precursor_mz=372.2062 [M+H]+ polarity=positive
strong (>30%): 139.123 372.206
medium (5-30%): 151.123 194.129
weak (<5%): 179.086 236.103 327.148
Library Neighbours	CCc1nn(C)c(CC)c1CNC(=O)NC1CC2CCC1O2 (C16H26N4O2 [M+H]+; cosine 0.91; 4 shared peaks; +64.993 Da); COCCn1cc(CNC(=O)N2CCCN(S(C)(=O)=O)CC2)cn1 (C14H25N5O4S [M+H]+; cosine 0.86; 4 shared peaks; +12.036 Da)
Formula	C16H29N5O3S
Fragments	194.129 C10H16N3O+; 151.123 C9H15N2+; 139.123 C8H15N2+
Groups	sulfonamide; urea; piperidine; pyrazole
Smiles	CCc1nn(C)c(CC)c1CNC(=O)N1CCC(CS(N)(=O)=O)CC1
Instrument	Orbitrap ID-X
Collision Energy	NCE 20
